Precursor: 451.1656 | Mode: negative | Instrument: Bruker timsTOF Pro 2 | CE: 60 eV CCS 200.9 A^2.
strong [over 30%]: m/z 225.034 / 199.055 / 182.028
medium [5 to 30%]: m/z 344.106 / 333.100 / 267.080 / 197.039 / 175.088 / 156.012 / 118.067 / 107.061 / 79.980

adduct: [M+HCOO]-
candidate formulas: C19H26N4O4S (-0.2 ppm), C14H29F3N4O2S2 (-2.5 ppm), C16H24F2N4O6 (+2.5 ppm); 138 CHNOPSFCl formulas within 10 ppm
formula: C19H26N4O4S
fragments: 267.080 C12H15N2O3S-, 225.034 C9H9N2O3S-, 199.055 C8H11N2O2S-, 182.028 C8H8NO2S-, 156.012 C6H6NO2S-, 118.067 C8H8N-, 107.061 C6H7N2-, 79.980 H2NO2S-
smiles: CC(NC(=O)C1CCOC1c1ccnn1C(C)C)c1cccc(S(N)(=O)=O)c1
name: (2S,3S)-2-[1-(propan-2-yl)-1H-pyrazol-5-yl]-N-[1-(3-sulfamoylphenyl)ethyl]oxolane-3-carboxamide
